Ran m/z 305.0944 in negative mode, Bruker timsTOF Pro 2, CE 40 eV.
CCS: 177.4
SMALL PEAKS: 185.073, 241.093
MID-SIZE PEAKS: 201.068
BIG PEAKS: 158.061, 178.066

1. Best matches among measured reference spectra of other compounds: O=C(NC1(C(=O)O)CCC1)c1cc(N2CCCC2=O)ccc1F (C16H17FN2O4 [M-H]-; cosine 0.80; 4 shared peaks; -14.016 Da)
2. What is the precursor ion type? [M-H]-
3. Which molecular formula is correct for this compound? C15H15FN2O4
4. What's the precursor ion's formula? C15H14FN2O4-
5. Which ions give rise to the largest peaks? 158.061 C10H8NO-
6. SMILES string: O=C(NC1(C(=O)O)CC1)c1cc(N2CCCC2=O)ccc1F
